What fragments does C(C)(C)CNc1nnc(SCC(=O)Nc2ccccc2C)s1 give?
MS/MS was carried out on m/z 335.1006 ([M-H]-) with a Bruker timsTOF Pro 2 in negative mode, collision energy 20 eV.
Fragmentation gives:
Dominant	180.049 [C9H10NOS-],187.024,335.102 [C15H19N4OS2-]
Intermediate	179.041
Minor	97.077,156.060 [C6H10N3S-],161.071,178.032 [C9H8NOS-],220.055,261.118
